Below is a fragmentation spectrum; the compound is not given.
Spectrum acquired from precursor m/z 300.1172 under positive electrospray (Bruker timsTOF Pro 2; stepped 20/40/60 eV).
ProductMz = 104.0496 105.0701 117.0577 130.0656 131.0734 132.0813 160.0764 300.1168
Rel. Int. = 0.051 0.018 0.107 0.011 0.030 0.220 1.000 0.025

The [M+H]+ assignment implies a neutral mass of 300.1172 - 1.0073 = 299.1099 Da.
Elemental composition C16H17N3OS (+2.3 ppm, RDBE 10), picked from 33 formulas within 10 ppm.
Fragment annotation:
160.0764 C10H10NO+, loss of C6H8N2S
132.0813 C9H10N+, loss of C7H8N2OS
131.0734 C9H9N+, loss of C7H9N2OS
117.0577 C8H7N+, loss of C8H11N2OS
104.0496 C7H6N+, loss of C9H12N2OS
Putative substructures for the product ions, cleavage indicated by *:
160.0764 *C(=O)c1ccc2c(c1)CCCN2
132.0813 *c1ccc2c(c1)CCCN2
131.0734 *c1ccc2c(c1)CCCN2
The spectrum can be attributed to N-(4-cyclopropyl-1,3-thiazol-2-yl)-1,2,3,4-tetrahydroquinoline-6-carboxamide, C16H17N3OS, C1CCc2cc(C(=O)Nc3nc(C4CC4)cs3)ccc2N1.
